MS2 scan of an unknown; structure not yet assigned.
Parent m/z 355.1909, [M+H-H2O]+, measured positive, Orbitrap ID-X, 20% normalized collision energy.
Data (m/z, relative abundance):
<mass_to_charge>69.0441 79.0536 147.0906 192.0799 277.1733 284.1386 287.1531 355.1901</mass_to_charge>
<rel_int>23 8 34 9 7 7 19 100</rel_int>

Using [M+H-H2O]+, the arithmetic 355.1909 + 17.0033 gives 372.1942 Da for M.
Searched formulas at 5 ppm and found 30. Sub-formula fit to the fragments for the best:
C15H28N6O3S -0.5 ppm, 78%
C13H22F2N10O -1.1 ppm, 87%
C23H24N4O -2.2 ppm, 87%
C16H29N4O4P +4.2 ppm, 78%
Tie-break: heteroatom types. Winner C23H24N4O (-2.2 ppm, RDBE 14); runner-up C13H22F2N10O needs more element kinds.
Fragment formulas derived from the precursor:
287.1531 C20H19N2+, loss of C3H4N2
192.0799 C14H10N+, loss of C9H13N3
147.0906 C9H11N2+, loss of C14H12N2
79.0536 C6H7+, loss of C17H16N4
69.0441 C3H5N2+, loss of C20H18N2
Portions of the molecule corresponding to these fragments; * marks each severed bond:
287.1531 *CC1CC(*)C(NCc2ccc(-c3ccccc3C#N)cc2)C1
192.0799 *Cc1ccc(-c2ccccc2C#N)cc1
147.0906 *C1CC(Cn2cccn2)CC1*
69.0441 *n1cccn1
The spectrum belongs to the C23H24N4O compound N#Cc1ccccc1-c1ccc(CNC2CC(Cn3cccn3)CC2O)cc1.
Stereo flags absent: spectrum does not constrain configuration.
